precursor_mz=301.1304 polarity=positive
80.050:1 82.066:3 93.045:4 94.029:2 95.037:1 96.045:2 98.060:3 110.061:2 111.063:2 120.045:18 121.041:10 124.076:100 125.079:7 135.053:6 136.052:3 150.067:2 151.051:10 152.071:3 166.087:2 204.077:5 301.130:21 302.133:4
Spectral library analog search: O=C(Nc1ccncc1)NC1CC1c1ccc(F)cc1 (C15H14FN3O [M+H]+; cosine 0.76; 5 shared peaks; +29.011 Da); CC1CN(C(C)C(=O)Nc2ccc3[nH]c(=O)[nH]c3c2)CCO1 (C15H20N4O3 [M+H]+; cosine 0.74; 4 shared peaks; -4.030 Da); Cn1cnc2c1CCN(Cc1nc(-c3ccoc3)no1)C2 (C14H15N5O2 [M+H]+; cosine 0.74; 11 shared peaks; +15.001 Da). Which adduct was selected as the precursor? [M+H]+. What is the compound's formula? C15H16N4O3. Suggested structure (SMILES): COc1cnccc1-c1noc(CCCc2ncc(C)o2)n1. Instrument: Bruker timsTOF Pro 2. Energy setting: 20/40/60 eV combined. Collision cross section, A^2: 177.2.
